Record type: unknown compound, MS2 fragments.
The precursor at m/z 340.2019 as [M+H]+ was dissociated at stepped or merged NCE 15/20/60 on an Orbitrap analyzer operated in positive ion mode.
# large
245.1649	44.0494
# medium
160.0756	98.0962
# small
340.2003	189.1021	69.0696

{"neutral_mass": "339.1947", "precursor_ion": "C20H26N3O2+", "fragments": "245.1649 C15H21N2O+, 160.0756 C10H10NO+, 98.0962 C6H12N+, 69.0696 C5H9+, 44.0494 C2H6N+", "formula": "C20H25N3O2", "smiles": "Cc1cc(C)cc(NC(=O)N2CCCC(COc3ccncc3)C2)c1"}
